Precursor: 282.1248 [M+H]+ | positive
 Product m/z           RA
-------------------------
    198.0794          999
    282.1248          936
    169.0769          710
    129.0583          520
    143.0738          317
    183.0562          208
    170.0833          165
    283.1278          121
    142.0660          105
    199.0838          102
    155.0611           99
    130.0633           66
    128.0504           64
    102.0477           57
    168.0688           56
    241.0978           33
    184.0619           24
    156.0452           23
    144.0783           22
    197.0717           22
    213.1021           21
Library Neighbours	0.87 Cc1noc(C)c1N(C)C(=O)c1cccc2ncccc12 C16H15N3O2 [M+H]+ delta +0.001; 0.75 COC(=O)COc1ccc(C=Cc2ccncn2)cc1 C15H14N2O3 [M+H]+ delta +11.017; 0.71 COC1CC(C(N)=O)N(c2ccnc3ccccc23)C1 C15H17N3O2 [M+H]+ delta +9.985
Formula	C16H15N3O2
Precursor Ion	C16H16N3O2+
Fragments	183.0562 C11H7N2O+; 169.0769 C11H9N2+; 168.0688 C11H8N2+; 155.0611 C10H7N2+; 129.0583 C9H7N+; 128.0504 C9H6N+
Name	N-(3,5-dimethyl-1,2-oxazol-4-yl)-N-methylquinoline-6-carboxamide
Smiles	Cc1noc(C)c1N(C)C(=O)c1ccc2ncccc2c1
Instrument	Bruker timsTOF Pro 2
Collision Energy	stepped 20/40/60 eV
Ccs	167.4
